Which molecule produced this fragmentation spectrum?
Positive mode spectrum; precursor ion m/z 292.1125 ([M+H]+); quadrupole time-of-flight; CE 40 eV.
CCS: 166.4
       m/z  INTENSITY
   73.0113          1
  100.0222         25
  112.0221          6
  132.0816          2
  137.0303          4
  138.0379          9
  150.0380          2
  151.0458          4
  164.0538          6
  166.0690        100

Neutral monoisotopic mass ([M+H]+): 292.1125 - 1.0073 = 291.1052 Da
37 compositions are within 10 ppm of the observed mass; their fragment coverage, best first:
C11H18FN3O3S -0.2 ppm, 100%
C12H22NO3PS -2.0 ppm, 100%
C14H17N3O2S +3.7 ppm, 100%
C9H18ClN7S +6.6 ppm, 100%
C9H15F2N7S -8.8 ppm, 100%
Same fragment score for C14H17N3O2S and C9H18ClN7S; reported formula C14H17N3O2S (error +3.7 ppm, RDBE 8).
With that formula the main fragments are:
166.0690 C9H12NS+, loss of C5H6N2O2
164.0538 C9H10NS+, loss of C5H8N2O2
151.0458 C8H9NS+, loss of C6H9N2O2
138.0379 C7H8NS+, loss of C7H10N2O2
137.0303 C7H7NS+, loss of C7H11N2O2
112.0221 C5H6NS+, loss of C9H12N2O2
100.0222 C4H6NS+, loss of C10H12N2O2
Bond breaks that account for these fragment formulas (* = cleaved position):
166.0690 *C1(c2nc(C)cs2)CCCC1
164.0538 *C1(c2nc(C)cs2)CCCC1
151.0458 *c1csc(C2(*)CCCC2)n1
100.0222 *c1nc(C)cs1
Identified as 3-methyl-N-[1-(4-methyl-1,3-thiazol-2-yl)cyclopentyl]-1,2-oxazole-5-carboxamide (C14H17N3O2S); SMILES: c1(C(=O)NC2(c3nc(C)cs3)CCCC2)cc(C)no1
